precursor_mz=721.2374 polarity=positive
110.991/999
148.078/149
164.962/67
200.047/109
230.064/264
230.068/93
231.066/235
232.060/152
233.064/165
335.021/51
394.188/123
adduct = [2M+H]+
formula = C18H20N2O4S
fragments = 230.064 C13H12NOS+
groups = carboxylic acid, amide, benzene ring, thiophene
smiles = N(C(=O)c1cccs1)C(Cc1ccccc1)C(=O)NCC(C)C(=O)O
instrument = Bruker timsTOF Pro 2
collision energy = 60 eV
ccs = 249.1
